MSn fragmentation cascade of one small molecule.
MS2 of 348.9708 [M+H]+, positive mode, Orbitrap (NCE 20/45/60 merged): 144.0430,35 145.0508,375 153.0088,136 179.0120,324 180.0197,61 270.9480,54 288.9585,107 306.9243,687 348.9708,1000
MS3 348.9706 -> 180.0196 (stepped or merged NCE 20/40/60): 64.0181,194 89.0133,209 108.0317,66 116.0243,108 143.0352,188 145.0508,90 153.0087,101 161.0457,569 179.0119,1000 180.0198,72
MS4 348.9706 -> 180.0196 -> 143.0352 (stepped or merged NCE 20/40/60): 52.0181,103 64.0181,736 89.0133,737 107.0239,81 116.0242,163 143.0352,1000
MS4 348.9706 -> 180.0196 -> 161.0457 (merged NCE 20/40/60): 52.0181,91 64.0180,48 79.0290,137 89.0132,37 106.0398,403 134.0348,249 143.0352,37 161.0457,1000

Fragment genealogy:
C10H11ClIN4+ -(C3H6I)-> C7H5ClN4+ -(ClH2)-> C7H3N4+
formula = C10H10ClIN4
smiles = CC(C)n1cc(-c2ccnc(Cl)n2)c(I)n1
